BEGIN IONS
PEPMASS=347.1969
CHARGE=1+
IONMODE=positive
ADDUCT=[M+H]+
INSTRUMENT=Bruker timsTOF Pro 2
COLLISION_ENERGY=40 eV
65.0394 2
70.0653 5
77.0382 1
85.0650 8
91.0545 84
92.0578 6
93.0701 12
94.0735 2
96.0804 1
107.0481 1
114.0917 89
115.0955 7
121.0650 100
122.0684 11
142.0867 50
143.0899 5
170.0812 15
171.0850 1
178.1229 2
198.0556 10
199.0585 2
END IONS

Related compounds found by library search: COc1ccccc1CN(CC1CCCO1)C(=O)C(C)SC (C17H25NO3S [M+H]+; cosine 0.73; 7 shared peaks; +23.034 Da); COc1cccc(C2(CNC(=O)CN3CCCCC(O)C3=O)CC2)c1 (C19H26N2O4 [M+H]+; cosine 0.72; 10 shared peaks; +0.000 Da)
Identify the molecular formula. C19H26N2O4
SMILES: COc1ccccc1CN(C(=O)CN1CCCCC(O)C1=O)C1CC1
